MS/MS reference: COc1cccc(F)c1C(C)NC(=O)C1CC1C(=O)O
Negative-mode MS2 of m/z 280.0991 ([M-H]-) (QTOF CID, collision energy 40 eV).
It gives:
abundant (> 30 %) | 95.0311 [C6H4F-] / 137.0410 [C8H6FO-]
less abundant (5–30 %) | 75.0246 [C6H3-] / 111.0238 / 135.0455 / 117.0363
low abundance (≤ 5 %) | 110.0277 / 145.0325 / 110.0250 [C5H4NO2-] / 111.0266 [C6H4FO-] / 67.0199 / 66.0358
